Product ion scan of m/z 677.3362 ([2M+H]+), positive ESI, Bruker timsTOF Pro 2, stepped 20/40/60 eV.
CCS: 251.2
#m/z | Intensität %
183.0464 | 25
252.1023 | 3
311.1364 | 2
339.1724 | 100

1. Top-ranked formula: C17H23FN2O4
2. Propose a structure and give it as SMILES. COc1ccc(F)c(C(=O)N2CCC(N3CCOCC3)C2)c1OC
